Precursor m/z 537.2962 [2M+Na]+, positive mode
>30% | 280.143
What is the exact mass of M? 257.1528
Composition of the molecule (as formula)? C15H19N3O
Which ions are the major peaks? 280.143 C15H19N3NaO+
MS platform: Bruker timsTOF Pro 2
CE: 20 eV
Collision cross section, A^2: 244.2
